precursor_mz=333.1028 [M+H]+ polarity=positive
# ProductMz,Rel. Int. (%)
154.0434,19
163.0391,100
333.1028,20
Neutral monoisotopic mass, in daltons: 332.0943. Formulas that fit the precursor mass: C10H20O12 (+0.1 ppm), C12H23ClF2N2S2 (-1.2 ppm), C20H13FN2O2 (-1.8 ppm), C15H16N4O3S (+3.7 ppm); 41 CHNOPSFCl formulas within 5 ppm. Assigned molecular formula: C15H16N4O3S. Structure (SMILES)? Cc1nnc(N2CC(NC(=O)c3cccc4c3OCCO4)C2)s1. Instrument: Orbitrap ID-X. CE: NCE 30%.
